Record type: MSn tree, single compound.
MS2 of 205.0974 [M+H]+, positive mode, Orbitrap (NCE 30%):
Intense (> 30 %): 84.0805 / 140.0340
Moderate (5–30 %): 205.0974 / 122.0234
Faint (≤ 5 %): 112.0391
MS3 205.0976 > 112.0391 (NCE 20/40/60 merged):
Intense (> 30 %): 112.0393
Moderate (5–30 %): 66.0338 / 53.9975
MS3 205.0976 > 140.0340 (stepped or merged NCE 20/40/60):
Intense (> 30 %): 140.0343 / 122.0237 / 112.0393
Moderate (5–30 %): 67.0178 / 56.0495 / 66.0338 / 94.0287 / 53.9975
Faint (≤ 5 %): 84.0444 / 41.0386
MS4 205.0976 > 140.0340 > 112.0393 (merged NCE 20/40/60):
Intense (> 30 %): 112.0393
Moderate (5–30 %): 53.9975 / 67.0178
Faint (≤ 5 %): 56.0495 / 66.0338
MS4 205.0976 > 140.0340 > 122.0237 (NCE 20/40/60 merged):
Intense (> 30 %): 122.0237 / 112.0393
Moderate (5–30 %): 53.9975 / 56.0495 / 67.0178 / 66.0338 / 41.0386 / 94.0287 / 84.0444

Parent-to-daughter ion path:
C11H13N2O2+ -(C6H7N)-> C5H6NO2+
Formula	C11H12N2O2
Smiles	O=C1c2cccnc2OCC2CCCN12
